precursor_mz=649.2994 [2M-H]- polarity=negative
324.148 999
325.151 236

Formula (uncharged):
C17H19N5O2
MS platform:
Bruker timsTOF Pro 2
Which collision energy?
40 eV
Collision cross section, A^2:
248.7
